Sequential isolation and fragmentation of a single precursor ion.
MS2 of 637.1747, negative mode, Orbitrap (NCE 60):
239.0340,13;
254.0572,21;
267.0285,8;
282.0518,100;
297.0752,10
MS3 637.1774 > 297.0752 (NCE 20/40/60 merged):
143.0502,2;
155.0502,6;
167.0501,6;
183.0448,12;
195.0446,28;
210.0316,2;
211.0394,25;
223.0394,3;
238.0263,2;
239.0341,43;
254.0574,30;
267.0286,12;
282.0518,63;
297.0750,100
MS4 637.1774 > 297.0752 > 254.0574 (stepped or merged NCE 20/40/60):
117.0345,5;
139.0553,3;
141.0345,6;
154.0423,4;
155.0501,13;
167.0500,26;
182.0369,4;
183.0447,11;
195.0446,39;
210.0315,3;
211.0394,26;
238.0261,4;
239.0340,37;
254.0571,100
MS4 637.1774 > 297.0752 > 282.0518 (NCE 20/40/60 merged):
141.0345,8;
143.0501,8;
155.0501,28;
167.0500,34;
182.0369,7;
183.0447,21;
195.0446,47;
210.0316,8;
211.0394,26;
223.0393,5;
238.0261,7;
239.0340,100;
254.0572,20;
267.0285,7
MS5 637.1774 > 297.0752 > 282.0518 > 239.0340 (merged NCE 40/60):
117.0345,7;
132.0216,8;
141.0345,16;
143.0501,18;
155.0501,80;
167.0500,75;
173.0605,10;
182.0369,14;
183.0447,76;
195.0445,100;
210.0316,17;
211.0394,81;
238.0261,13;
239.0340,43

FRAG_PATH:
C29H33O16- -(C12H20O11)-> C17H13O5- -(C2H3O)-> C15H10O4-
C29H33O16- -(C12H20O11)-> C17H13O5- -(CH3)-> C16H10O5- -(C2H3O)-> C14H7O4-
Anyone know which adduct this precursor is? [M+HCOO]-. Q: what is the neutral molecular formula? C28H32O14. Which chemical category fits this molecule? Phenylpropanoids and polyketides > Isoflavonoids > Isoflavonoid O-glycosides. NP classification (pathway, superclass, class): Shikimates and Phenylpropanoids / Isoflavonoids / Isoflavones. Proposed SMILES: COc1ccc(-c2coc3cc(OC4OC(COC5OCC(O)(CO)C5O)C(O)C(O)C4O)c(OC)cc3c2=O)cc1.
